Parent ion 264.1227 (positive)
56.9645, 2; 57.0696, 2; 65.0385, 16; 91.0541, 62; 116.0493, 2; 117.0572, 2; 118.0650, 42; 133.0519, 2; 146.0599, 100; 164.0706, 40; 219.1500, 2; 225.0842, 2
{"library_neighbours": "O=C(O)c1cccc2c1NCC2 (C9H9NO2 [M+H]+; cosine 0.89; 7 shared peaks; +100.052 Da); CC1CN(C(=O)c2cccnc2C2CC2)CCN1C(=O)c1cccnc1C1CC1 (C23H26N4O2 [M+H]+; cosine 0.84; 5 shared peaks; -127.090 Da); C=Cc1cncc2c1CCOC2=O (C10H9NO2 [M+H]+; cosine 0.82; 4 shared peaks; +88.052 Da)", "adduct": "[M+H]+", "neutral_mass": "263.1158", "formula": "C14H17NO4", "neutral_losses": "C5H8O2 (a Boc group, as isobutene + CO2) to 164.0706", "smiles": "CC(C)(C)OC(=O)N1CCc2cccc(C(=O)O)c21", "instrument": "Orbitrap ID-X, MSn scans merged into one pseudo-MS2", "collision_energy": "stepped or merged NCE 15/20/40/60"}
